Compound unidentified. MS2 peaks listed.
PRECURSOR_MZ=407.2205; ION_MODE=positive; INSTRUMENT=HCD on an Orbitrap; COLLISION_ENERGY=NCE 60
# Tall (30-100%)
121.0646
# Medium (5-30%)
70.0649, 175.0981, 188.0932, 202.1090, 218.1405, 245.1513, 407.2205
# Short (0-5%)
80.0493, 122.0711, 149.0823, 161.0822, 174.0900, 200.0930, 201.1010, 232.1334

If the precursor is [M+H]+, then M = 407.2205 - 1.0073 = 406.2132 Da.
Of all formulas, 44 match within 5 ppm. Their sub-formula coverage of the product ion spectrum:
C20H31N4O3P -0.4 ppm, 77%
C19H27FN6O3 +0.9 ppm, 100%
C13H28FN10O2P +3.4 ppm, 99%
C22H26N6O2 +3.7 ppm, 100%
C19H30N6O2S -4.6 ppm, 100%
Parsimony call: C22H26N6O2 (+3.7 ppm, RDBE 13) beats C19H27FN6O3, which covers the fragments equally but needs more heteroatom kinds.
What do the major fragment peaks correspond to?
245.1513 C12H17N6+, loss of C10H10O2
218.1405 C11H16N5+, loss of C11H11NO2
202.1090 C10H12N5+, loss of C12H15NO2
200.0930 C10H10N5+, loss of C12H17NO2
188.0932 C9H10N5+, loss of C13H17NO2
174.0900 C9H10N4+, loss of C13H17N2O2
121.0646 C8H9O+, loss of C14H18N6O; methoxybenzyl
70.0649 C4H8N+, loss of C18H19N5O2
Fragments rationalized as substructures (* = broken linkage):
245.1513 *N1CCN(c2cnn3c(C4CC4)nnc3c2)CC1
121.0646 *Cc1ccc(OC)cc1
Confirmed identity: 1-(4-{3-CYCLOPROPYL-[1,2,4]TRIAZOLO[4,3-B]PYRIDAZIN-7-YL}PIPERAZIN-1-YL)-3-(4-METHOXYPHENYL)PROPAN-1-ONE, C22H26N6O2, C1CN(c2cnn3c(C4CC4)nnc3c2)CCN1C(=O)CCc1ccc(OC)cc1
